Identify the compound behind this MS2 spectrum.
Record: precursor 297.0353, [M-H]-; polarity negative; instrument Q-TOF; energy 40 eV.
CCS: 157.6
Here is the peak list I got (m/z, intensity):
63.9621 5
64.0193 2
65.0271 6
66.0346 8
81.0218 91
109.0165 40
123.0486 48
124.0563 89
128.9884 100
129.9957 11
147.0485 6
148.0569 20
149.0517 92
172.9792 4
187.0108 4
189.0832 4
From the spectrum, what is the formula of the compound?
C12H11FN2O4S
Give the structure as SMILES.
Cc1cc(F)ccc1NS(=O)(=O)c1c[nH]c(C(=O)O)c1
